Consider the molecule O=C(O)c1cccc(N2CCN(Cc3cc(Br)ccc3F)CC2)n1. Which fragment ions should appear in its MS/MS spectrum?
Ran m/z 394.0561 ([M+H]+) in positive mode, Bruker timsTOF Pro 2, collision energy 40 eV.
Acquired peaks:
data = {119.060: (21, "C7H7N2+"), 135.092: (9, "C8H11N2+"), 160.087: (13, "C9H10N3+"), 161.095: 17, 165.066: (89, "C8H9N2O2+"), 186.955: (100, "C7H5BrF+"), 191.082: (29, "C10H11N2O2+"), 348.051: (44, "C16H16BrFN3+")}
Ion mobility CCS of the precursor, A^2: 180.5
